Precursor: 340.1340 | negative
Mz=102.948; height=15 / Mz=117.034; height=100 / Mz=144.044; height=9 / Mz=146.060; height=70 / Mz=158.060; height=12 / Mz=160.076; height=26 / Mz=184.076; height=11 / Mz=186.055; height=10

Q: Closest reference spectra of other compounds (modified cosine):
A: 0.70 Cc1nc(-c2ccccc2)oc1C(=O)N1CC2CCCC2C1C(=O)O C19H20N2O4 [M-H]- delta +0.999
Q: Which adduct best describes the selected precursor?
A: [M-H]-
Q: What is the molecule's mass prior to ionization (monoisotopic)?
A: 341.1427
Q: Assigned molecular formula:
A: C20H20FNO3
Q: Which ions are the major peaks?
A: 160.076 C10H10NO-, 146.060 C9H8NO-, 117.034 C8H5O-
Q: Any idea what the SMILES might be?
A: c1ccc2oc(C(C)(O)CNC(=O)CCc3ccccc3F)cc2c1
Q: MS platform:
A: Orbitrap ID-X
Q: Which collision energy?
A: NCE 60%
